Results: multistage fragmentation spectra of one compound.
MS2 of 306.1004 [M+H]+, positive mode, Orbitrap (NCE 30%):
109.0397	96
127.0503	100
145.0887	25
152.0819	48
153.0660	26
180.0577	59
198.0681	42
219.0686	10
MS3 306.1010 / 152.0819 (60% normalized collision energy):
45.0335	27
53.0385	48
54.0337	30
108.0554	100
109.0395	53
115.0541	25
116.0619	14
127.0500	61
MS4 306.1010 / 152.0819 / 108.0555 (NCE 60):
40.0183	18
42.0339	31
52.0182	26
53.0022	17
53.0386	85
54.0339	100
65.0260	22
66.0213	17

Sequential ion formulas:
C15H17ClN3O2+, minus C8H7ClO gives C7H10N3O+, minus C2H4O gives C5H6N3+
formula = C15H16ClN3O2
smiles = Cc1cc(C(=O)N2CCOC(c3ccc(Cl)cc3)C2)n[nH]1
